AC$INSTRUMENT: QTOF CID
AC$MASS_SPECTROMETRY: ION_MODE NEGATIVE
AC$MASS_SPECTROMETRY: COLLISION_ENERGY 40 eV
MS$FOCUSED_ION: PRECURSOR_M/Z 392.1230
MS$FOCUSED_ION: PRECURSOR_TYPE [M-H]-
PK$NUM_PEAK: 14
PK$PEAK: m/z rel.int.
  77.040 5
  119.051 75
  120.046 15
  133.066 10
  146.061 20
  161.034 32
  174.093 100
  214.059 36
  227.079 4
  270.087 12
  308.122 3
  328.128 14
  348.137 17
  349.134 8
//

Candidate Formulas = C19H18F3N3O3 (+0.6 ppm), C18H29Cl2NO2S (+1.7 ppm), C15H25FN3O4PS (+3.9 ppm); 139 CHNOPSFCl formulas within 10 ppm
Formula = C19H18F3N3O3
Smiles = O=C(O)c1cccc(C(=O)NC2CCN(c3ccc(C(F)(F)F)cn3)CC2)c1
